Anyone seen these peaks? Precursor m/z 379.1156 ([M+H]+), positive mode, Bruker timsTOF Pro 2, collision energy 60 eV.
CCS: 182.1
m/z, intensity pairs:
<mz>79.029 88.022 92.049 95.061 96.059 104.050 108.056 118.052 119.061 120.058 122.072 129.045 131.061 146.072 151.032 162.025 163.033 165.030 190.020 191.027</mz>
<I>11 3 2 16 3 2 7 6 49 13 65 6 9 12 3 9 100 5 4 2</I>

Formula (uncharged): C16H16F2N6OS. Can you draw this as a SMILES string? O=C(Cn1c(SC(F)F)nc2ccccc21)NCCNc1cnccn1.
